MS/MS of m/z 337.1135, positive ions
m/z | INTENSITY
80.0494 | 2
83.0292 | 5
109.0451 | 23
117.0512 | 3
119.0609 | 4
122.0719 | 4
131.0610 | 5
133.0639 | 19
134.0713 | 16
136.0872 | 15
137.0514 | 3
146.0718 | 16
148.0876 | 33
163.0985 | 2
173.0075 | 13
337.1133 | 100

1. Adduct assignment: [M+H]+
2. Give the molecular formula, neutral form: C15H17FN4O2S
3. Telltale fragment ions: 109.0451 = fluorobenzyl
4. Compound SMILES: Cc1cccc(F)c1S(=O)(=O)N1CCCC1c1ccc(N)nn1
5. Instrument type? Bruker timsTOF Pro 2
6. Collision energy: stepped 20/40/60 eV
7. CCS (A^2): 172.6
